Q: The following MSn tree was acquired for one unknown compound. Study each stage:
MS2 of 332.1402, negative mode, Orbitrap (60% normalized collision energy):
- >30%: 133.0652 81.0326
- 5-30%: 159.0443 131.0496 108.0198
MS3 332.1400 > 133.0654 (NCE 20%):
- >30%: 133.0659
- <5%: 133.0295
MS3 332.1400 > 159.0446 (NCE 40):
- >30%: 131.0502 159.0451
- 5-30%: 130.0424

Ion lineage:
C20H18N3O2- -(C11H9N3O)-> C9H9O-
C20H18N3O2- -(C10H11N3)-> C10H7O2-
adduct	[M-H]-
formula	C20H19N3O2
smiles	O=C(Nc1cnn(Cc2ccccc2)c1)C1CCOc2ccccc21
